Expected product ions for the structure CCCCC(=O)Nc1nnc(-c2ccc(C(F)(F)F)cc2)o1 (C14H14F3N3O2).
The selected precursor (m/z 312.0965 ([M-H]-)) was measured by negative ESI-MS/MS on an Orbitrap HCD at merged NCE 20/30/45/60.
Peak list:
* 312.0963 100
* 125.0718 98
* 213.0282 53
* 185.0330 14
* 137.0205 13
* 157.0270 8
* 41.0141 7
* 228.0391 4
